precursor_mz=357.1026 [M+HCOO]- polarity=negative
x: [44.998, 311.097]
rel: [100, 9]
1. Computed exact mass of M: 312.1045
2. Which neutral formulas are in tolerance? C16H16N4OS (-0.3 ppm), C12H21FO6S (+0.4 ppm), C16H22ClO2P (-0.6 ppm); 25 CHNOPSFCl formulas within 5 ppm
3. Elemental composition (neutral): C16H16N4OS
4. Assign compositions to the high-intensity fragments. 311.097 C16H15N4OS-
5. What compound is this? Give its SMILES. Cn1cc(-c2cncc(CNC(=O)Cc3ccsc3)c2)cn1
6. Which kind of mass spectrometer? Orbitrap ID-X
7. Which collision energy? NCE 20
